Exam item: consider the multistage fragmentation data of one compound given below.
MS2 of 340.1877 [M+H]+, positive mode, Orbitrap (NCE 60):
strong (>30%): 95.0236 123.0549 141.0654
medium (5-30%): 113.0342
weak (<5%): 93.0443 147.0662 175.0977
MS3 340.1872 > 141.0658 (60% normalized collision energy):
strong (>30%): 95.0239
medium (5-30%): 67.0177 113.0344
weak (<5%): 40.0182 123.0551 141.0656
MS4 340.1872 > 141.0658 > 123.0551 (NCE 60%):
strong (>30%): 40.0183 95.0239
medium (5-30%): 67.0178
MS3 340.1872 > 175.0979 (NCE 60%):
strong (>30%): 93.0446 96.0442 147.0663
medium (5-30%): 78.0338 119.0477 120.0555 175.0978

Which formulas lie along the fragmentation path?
C17H22N7O+ -(C8H11N3O)-> C9H11N4+
MolecularFormula: C17H21N7O. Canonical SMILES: CCn1ccc(C(=O)N2CCCN(c3nnc4ccccn34)CC2)n1.
